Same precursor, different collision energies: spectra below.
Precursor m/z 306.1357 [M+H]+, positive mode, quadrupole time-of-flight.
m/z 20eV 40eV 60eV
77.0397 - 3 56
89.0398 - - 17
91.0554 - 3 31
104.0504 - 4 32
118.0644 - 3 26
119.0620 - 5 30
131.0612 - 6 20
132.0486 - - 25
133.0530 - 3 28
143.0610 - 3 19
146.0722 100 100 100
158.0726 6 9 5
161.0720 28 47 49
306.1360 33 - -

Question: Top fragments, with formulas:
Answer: 161.0720 C9H9N2O+, 146.0722 C8H8N3+, 143.0610 C9H7N2+, 131.0612 C8H7N2+, 119.0620 C7H7N2+, 118.0644 C8H8N+, 104.0504 C7H6N+, 91.0554 C7H7+
Question: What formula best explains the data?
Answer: C17H15N5O
Question: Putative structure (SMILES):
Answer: O=C1NCc2ccc(NCc3ncnn3-c3ccccc3)cc21
Question: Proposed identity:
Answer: 6-{[(1-phenyl-1H-1,2,4-triazol-5-yl)methyl]amino}-2,3-dihydro-1H-isoindol-1-one
